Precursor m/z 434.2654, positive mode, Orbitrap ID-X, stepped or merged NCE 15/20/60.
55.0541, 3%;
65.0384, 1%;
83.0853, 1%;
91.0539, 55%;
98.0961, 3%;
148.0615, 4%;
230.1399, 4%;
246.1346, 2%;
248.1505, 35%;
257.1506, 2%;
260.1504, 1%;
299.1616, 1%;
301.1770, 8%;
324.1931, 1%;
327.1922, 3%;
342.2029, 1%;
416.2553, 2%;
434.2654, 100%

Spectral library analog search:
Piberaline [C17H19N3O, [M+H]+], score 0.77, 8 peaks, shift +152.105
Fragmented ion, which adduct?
[M+H]+
exact_mass_neutral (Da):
433.2590
Possible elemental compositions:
C22H41FNO2PS (+0.4 ppm), C18H38F3N3O3S (-1.1 ppm), C24H31N7O (-2.0 ppm), C21H40NO6P (-2.8 ppm), C21H32FN7O2 (-4.7 ppm); 33 CHNOPSFCl formulas within 5 ppm
Which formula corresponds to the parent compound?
C24H31N7O
Formula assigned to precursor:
C24H32N7O+
Major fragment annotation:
301.1770 C15H21N6O+, 230.1399 C12H16N5+, 91.0539 C7H7+
Inferred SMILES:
CC1CCN(c2nc(C(=O)N3CCN(Cc4ccccc4)CC3)nc3c2cnn3C)CC1
